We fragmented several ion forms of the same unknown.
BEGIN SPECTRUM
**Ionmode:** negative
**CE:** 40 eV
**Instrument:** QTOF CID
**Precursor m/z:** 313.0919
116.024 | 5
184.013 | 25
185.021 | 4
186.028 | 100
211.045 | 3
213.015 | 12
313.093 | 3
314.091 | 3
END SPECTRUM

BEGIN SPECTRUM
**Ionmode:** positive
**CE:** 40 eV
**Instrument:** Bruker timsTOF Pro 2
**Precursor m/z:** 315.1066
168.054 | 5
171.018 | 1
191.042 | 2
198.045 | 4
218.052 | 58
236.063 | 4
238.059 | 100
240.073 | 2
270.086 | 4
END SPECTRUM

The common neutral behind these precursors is 314.0992 from 313.0919 as [M-H]-, 314.0993 from 315.1066 as [M+H]+.
- Neutral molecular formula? C13H13F3N4O2
- Formula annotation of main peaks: from the [M+H]+ precursor, 270.086 C12H11F3N3O+; 238.059 C11H7F3N3+; 236.063 C11H8F2N3O+; 218.052 C11H6F2N3+; 168.054 C10H6N3+
- Chemical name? (2S,4S)-1-[3-cyano-6-(trifluoromethyl)pyridin-2-yl]-4-methoxypyrrolidine-2-carboxamide
- 2D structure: COC1CC(C(N)=O)N(c2nc(C(F)(F)F)ccc2C#N)C1
